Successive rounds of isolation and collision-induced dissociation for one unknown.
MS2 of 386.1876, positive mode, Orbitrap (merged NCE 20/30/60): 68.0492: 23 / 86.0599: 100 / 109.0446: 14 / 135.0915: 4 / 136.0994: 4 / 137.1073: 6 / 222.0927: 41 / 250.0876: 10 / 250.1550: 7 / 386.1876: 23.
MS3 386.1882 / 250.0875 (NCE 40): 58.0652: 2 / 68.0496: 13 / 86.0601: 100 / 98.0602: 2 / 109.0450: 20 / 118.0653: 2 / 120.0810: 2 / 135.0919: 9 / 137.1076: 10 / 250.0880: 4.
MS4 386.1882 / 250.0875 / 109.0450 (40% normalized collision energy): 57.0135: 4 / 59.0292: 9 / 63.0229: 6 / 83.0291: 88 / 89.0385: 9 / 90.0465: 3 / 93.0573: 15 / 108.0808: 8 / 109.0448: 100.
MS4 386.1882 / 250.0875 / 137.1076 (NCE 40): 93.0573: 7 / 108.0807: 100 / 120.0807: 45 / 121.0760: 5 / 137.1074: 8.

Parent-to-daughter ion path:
C21H25FN3O3+, minus C8H12N2 gives C13H13FNO3+, minus C6H7NO3 gives C7H6F+
Question: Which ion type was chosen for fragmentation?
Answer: [M+H]+
Question: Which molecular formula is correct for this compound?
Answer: C21H24FN3O3
Question: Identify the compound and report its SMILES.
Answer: CCc1cnccc1CNC(=O)C1CC(O)CN1C(=O)Cc1ccccc1F
